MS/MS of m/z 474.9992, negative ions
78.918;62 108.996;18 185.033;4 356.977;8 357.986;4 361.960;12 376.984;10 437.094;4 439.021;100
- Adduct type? [M+Cl]-
- Molecular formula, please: C17H15BrF2N4O3
- Which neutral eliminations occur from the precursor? ClH (hydrogen chloride) to 439.021
- how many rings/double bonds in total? 11
- Classification: Benzene and substituted derivatives / Benzoic acids and derivatives
- In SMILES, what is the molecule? c1cc(Nc2c(C(=O)NOCCO)cc3c(ncn3C)c2F)c(F)cc1Br
- Name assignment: Binimetinib
- Instrument: Orbitrap ID-X
- Which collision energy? merged NCE 15/20/60
